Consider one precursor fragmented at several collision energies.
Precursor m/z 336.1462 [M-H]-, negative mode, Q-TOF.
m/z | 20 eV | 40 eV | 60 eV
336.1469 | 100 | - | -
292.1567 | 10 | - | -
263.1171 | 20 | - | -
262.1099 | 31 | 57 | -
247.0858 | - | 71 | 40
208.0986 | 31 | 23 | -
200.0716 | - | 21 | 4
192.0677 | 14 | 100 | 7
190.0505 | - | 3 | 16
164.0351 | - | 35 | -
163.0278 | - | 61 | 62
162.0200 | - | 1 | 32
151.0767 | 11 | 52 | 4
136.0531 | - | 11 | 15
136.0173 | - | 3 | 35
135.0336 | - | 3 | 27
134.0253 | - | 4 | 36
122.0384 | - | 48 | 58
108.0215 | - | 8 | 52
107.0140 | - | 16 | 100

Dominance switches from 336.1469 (C17H22NO6-) to 107.0140 (C6H3O2-) across the collision energy range.
{"fragments": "292.1567 C16H22NO4-; 263.1171 C14H17NO4-; 262.1099 C14H16NO4-; 247.0858 C13H13NO4-; 208.0986 C11H14NO3-; 200.0716 C12H10NO2-; 192.0677 C10H10NO3-; 190.0505 C10H8NO3-", "formula": "C17H23NO6", "smiles": "c1(OC)ccc(C(=O)N(CC(=O)O)C2CCOCC2)cc1OCC"}
